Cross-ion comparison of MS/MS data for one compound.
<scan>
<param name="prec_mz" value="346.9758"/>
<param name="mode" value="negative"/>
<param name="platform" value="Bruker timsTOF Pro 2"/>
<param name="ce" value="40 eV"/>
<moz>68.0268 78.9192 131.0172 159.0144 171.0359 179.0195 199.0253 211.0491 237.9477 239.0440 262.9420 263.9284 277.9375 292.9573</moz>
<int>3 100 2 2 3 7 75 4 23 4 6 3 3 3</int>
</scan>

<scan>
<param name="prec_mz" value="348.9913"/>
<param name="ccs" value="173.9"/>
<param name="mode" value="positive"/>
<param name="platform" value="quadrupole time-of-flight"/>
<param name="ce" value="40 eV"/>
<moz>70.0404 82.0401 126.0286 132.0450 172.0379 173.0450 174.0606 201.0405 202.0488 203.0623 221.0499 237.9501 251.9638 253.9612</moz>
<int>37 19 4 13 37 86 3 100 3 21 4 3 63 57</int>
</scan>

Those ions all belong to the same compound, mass 347.9831 from 346.9758 as [M-H]-, 347.9840 from 348.9913 as [M+H]+.
What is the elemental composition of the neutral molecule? C11H8BrF3N4O. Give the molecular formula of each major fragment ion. from the [M+H]+ precursor, 251.9638 C8H6BrF3N+, 237.9501 C7H4BrF3N+, 172.0379 C8H5F3N+, 82.0401 C3H4N3+, 70.0404 C2H4N3+. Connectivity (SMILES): O=C(Cn1ccnn1)Nc1ccc(Br)c(C(F)(F)F)c1.
